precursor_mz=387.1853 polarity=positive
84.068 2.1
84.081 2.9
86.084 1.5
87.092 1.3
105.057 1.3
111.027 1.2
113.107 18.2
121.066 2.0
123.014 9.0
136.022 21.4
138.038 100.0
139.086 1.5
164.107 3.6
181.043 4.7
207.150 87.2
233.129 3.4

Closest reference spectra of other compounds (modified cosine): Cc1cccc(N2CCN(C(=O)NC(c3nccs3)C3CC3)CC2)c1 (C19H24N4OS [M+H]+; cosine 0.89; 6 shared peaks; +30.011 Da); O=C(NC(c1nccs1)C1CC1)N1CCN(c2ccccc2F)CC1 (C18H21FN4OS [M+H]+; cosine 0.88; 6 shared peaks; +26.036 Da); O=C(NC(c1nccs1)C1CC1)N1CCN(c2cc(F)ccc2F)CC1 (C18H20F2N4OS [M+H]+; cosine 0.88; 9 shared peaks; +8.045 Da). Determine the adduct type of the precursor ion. [M+H]+. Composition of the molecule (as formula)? C20H26N4O2S. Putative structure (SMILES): O=C(NC(c1nccs1)C1CC1)N1CCN(CCOc2ccccc2)CC1. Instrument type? Bruker timsTOF Pro 2. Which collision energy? 40 eV. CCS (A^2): 196.5.
